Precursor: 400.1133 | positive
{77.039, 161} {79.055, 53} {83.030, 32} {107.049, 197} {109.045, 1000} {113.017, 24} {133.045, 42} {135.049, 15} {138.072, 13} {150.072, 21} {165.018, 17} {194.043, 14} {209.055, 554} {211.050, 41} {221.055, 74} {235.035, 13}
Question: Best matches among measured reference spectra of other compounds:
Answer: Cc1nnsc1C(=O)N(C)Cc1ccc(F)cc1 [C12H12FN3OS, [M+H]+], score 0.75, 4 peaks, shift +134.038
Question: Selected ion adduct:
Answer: [M+H]+
Question: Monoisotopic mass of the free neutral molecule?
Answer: 399.1053
Question: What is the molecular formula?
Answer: C20H18FN3O3S
Question: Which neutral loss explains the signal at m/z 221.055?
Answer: C9H9NO3
Question: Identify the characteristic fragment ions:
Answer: 109.045 = fluorobenzyl, 77.039 = phenyl
Question: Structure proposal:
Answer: O=C(COc1ccccc1)NCC(=O)Nc1ncc(Cc2ccccc2F)s1
Question: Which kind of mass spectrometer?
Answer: Bruker timsTOF Pro 2
Question: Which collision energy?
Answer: 60 eV
Question: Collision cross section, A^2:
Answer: 200.1
